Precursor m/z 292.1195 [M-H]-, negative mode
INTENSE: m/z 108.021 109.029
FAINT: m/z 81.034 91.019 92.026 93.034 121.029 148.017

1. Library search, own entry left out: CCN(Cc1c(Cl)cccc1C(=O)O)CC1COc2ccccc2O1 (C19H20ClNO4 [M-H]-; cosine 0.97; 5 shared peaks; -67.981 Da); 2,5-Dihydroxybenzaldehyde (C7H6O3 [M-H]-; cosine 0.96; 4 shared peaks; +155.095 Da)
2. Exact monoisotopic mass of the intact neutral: 293.1263
3. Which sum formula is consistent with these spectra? C15H19NO5
4. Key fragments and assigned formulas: 109.029 C6H5O2-; 108.021 C6H4O2-; 93.034 C6H5O-; 92.026 C6H4O-
5. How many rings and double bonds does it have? 7
6. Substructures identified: carboxylic acid, amide, benzene ring
7. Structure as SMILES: CCOc1ccccc1OCC(=O)N(CC(=O)O)C1CC1
8. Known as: 2-[N-cyclopropyl-2-(2-ethoxyphenoxy)acetamido]acetic acid
9. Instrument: Bruker timsTOF Pro 2
10. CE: 60 eV
11. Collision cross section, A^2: 171.3
